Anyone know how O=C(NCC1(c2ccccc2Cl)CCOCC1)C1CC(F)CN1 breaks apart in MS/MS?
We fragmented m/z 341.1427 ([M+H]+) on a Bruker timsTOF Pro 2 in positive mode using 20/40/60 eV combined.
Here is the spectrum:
DOMINANT, >30%: 88.0557 [C4H7FN+] 341.1430 [C17H23ClFN2O2+]
INTERMEDIATE, 5-30%: 68.0494 [C4H6N+] 125.0155 [C7H6Cl+] 163.0312 [C10H8Cl+] 226.0995 [C12H17ClNO+]
Collision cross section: 180.2
